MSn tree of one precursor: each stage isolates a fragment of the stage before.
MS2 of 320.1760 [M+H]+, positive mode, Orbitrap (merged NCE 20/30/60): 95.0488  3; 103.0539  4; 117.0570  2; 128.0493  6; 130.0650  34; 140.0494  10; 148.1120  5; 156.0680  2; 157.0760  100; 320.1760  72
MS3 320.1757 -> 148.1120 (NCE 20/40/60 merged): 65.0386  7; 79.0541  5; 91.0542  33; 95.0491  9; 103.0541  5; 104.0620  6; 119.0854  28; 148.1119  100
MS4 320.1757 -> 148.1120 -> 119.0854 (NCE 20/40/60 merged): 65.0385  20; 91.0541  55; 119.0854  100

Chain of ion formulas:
C20H22N3O+ -(C10H8N2O)-> C10H14N+ -(CH3N)-> C9H11+
formula: C20H21N3O
smiles: Cc1cc(C)c(NC(=O)Cn2ccc(-c3ccccc3)n2)c(C)c1
